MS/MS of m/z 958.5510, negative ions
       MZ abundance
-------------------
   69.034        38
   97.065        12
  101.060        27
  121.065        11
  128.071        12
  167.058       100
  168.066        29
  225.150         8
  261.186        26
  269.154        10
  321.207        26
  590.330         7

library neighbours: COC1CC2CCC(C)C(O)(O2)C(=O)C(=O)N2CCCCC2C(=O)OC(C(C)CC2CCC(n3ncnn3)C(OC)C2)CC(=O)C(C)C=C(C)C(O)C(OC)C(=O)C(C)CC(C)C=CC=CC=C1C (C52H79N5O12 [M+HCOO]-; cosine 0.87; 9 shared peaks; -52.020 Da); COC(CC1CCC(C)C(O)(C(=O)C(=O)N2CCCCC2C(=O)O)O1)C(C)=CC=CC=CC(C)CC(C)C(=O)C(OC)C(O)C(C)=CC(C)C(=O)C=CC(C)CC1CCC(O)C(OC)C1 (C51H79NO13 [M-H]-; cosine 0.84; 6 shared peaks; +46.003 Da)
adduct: [M+HCOO]-
formula: C51H79NO13
fragments: 101.060 C5H9O2-; 97.065 C6H9O-; 69.034 C4H5O-
class: Phenylpropanoids and polyketides / Macrolide lactams
smiles: COC1CC2CCC(C)C(O)(O2)C(=O)C(=O)N2CCCCC2C(=O)OC(C(C)CC2CCC(O)C(OC)C2)CC(=O)C(C)C=C(C)C(O)C(OC)C(=O)C(C)CC(C)C=CC=CC=C1C
name: Rapamycin
main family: Streptomycetaceae
instrument: Orbitrap ID-X
collision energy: stepped or merged NCE 15/20/60
